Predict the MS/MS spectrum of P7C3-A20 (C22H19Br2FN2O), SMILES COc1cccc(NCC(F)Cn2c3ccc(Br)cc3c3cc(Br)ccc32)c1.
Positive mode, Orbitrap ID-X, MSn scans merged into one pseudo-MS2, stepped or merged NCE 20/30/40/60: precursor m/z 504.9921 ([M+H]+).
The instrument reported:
>30% at m/z 204.081,205.089.
5-30% at m/z 108.057,118.065,136.075,139.054,162.091,166.065,182.098,244.984,256.984,284.007.
